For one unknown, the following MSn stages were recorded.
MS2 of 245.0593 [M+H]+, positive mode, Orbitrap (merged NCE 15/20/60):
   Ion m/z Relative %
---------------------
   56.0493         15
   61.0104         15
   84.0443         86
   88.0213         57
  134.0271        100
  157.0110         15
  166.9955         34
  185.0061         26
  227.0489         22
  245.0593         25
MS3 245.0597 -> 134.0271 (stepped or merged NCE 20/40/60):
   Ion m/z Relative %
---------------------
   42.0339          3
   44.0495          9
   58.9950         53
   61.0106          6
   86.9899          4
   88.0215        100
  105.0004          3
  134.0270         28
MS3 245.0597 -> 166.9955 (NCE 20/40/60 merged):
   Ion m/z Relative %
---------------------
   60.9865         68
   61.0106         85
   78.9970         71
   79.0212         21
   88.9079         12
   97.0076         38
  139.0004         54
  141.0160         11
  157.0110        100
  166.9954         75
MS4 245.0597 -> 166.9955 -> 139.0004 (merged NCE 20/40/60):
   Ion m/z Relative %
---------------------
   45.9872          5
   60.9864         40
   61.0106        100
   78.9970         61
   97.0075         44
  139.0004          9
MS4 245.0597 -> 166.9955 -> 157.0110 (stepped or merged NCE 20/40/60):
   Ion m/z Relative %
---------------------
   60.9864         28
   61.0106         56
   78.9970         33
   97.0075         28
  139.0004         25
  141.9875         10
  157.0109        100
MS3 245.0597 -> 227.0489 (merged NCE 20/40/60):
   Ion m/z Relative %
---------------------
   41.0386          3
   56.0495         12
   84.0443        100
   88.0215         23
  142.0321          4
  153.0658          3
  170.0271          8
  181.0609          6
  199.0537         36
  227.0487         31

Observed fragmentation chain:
C9H13N2O4S+ -(C5H5NO2)-> C4H8NO2S+
C9H13N2O4S+ -(H2O)-> C9H11N2O3S+
FORMULA: C9H12N2O4S
NAME: Pidotimod
SMILES: O=C1CCC(C(=O)N2CSCC2C(=O)O)N1
